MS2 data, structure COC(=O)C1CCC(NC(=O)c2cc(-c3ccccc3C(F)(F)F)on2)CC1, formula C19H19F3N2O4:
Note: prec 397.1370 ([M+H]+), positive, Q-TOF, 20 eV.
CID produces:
- MAJOR (over 30%): 397.1366 365.1111 257.0537 141.0914
- MODERATE (5 to 30%): 337.1157 240.0269 109.0650 81.0699
